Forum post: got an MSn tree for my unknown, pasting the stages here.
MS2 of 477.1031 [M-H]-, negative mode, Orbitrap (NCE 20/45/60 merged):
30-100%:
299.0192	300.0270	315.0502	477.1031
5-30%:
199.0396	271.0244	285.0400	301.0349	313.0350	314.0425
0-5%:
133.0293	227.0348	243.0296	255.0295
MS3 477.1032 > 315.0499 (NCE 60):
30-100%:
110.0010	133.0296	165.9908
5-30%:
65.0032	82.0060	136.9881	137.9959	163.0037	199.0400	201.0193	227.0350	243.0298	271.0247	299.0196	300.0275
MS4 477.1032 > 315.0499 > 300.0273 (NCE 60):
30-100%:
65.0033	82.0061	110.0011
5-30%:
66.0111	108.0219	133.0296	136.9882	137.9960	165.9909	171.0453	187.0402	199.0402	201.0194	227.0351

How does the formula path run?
C22H21O12- -(C6H10O5)-> C16H11O7- -(CH3)-> C15H8O7-
Formula	C22H22O12
Smiles	COc1c(OC2OC(CO)C(O)C(O)C2O)cc2oc(-c3ccc(O)c(O)c3)cc(=O)c2c1O
Name	Nepitrin
Reported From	Salvia rosmarinus, Pentanema britannicum and others
